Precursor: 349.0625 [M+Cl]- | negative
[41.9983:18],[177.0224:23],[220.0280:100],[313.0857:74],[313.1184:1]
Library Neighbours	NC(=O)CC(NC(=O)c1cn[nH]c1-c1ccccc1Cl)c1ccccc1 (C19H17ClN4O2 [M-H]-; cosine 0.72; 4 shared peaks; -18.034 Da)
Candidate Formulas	C16H15ClN4O (-1.1 ppm), C13H21ClF2O2S (+3.9 ppm), C12H21F2O3PS (+4.4 ppm); 31 CHNOPSFCl formulas within 5 ppm
Formula	C16H15ClN4O
Fragments	313.0857 C16H14ClN4O-, 220.0280 C10H7ClN3O-, 177.0224 C9H6ClN2-, 41.9983 CNO-
Smiles	c1(Cl)cccc(-c2[nH]ncc2C(=O)NC(C)c2ccc[nH]2)c1
Instrument	Orbitrap ID-X, MSn scans merged into one pseudo-MS2
Collision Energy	merged NCE 15/20/40/60
